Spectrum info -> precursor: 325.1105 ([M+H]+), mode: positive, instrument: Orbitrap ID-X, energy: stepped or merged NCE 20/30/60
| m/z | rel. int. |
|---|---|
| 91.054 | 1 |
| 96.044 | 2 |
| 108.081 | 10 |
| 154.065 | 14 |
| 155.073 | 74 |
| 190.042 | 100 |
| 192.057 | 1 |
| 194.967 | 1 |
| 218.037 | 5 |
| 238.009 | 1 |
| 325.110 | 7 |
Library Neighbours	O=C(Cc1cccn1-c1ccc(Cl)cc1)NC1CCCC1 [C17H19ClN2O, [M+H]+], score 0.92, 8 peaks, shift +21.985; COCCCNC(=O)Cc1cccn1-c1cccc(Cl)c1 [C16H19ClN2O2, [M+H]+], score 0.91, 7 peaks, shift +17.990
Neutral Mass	324.1029
Candidate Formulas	C19H17ClN2O (+0.9 ppm), C10H18F5N2O2P (+1.9 ppm), C16H18ClFN2O2 (-2.7 ppm), C9H14F6N4O2 (+3.5 ppm); 34 CHNOPSFCl formulas within 5 ppm
Formula	C19H17ClN2O
Rdbe	12
Smiles	n1(-c2ccc(Cl)cc2)cccc1CC(=O)Nc1ccccc1C
